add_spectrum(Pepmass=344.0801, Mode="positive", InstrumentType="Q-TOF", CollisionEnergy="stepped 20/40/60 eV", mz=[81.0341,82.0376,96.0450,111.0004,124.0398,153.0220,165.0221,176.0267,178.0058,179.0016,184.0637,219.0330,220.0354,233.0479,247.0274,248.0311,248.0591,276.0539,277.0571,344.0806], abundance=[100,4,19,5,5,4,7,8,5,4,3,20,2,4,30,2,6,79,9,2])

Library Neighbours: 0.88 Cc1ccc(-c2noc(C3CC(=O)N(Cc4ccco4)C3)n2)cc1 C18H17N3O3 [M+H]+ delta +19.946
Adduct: [M+H]+
Neutral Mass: 343.0724
Formula: C17H14ClN3O3
Smiles: O=C1CC(c2nc(-c3cccc(Cl)c3)no2)CN1Cc1ccco1
